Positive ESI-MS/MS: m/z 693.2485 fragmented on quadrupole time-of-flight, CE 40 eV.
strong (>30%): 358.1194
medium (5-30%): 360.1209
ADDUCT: [2M+Na]+
FORMULA: C16H21N3O3S
PRECURSOR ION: C32H42N6NaO6S2+
FRAGMENTS: 358.1194 C16H21N3NaO3S+
